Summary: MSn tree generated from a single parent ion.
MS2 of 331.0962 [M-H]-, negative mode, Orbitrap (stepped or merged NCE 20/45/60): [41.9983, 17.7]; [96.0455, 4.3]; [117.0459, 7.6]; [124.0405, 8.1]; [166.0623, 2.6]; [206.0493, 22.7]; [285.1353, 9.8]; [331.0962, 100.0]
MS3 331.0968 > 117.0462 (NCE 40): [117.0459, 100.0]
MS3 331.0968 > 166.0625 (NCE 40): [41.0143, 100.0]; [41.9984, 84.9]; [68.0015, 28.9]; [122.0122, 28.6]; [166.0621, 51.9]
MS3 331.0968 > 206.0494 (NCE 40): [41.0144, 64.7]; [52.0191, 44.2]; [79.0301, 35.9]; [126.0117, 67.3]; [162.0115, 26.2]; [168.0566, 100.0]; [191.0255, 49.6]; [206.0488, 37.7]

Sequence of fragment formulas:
C16H16ClN4O2- -(C6H7NO2)-> C10H9ClN3-
{"formula": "C16H17ClN4O2", "smiles": "C1CNC(=O)CC1C(=O)Nc1nn(-c2ccc(Cl)cc2)cc1C"}
